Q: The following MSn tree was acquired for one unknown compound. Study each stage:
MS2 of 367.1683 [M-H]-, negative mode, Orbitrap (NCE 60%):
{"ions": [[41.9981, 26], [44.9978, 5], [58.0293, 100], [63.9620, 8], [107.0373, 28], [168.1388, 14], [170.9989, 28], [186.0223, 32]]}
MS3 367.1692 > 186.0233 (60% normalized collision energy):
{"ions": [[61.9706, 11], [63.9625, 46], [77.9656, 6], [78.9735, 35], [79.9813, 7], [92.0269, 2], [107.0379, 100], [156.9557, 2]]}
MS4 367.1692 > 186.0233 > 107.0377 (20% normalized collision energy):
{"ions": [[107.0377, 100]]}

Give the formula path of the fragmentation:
C18H27N2O4S- -(C11H19NO)-> C7H8NO3S- -(CH3O2S)-> C6H5NO-
What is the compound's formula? C18H28N2O4S
Elucidated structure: c1cc(S(=O)(=O)NCCC(=O)NC2CCCCCCC2)ccc1OC
